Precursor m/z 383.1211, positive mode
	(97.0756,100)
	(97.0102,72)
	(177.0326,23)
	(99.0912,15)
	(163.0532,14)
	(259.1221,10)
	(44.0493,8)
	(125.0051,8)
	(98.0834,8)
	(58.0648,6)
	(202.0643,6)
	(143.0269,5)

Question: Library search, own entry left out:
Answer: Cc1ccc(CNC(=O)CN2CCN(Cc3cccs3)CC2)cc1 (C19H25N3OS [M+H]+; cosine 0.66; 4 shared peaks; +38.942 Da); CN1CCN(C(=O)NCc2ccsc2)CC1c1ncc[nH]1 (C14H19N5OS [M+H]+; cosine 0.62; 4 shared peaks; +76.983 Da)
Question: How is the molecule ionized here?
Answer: [M+H]+
Question: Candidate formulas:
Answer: C16H22N4O3S2 (+1.3 ppm), C12H21F2N6O2PS (-3.7 ppm), C19H13F3N6 (-4.1 ppm), C16H17ClF2N6O (+4.7 ppm); 80 CHNOPSFCl formulas within 5 ppm
Question: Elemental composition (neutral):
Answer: C16H22N4O3S2
Question: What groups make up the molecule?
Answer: amide; sulfonamide; thiophene; imidazole
Question: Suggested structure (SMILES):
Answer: Cc1nc(S(=O)(=O)N2CCCN(C(=O)Cc3cccs3)CC2)cn1C
Question: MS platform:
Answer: Orbitrap ID-X
Question: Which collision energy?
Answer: NCE 60%
